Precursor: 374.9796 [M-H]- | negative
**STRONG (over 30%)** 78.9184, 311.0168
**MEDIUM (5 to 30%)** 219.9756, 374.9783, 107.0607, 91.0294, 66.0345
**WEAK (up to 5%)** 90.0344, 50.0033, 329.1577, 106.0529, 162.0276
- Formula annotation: C16H13BrN2O2S
- Write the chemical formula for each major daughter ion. 107.0607 C6H7N2-, 91.0294 C5H3N2-, 90.0344 C6H4N-, 78.9184 Br-
- SMILES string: c1(C)cccc(NS(=O)(=O)c2ccc(Br)c3ccccc23)n1
- Instrument: Orbitrap ID-X, MSn scans merged into one pseudo-MS2
- Energy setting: merged NCE 20/30/40/60
